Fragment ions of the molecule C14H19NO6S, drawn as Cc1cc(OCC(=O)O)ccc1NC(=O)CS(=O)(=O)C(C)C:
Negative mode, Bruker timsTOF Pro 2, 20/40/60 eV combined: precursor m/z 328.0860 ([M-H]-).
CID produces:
MZ = [328.0871, 270.0813, 206.0462, 148.0401, 147.0115, 121.0526, 107.0176, 63.9632]
I = [18, 100, 8, 12, 3, 5, 26, 4]
annotation = ["C14H18NO6S-", "C12H16NO4S-", "C10H8NO4-", "C8H6NO2-", "C5H7O3S-", "", "C3H7O2S-", "O2S-"]
CCS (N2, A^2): 169.0
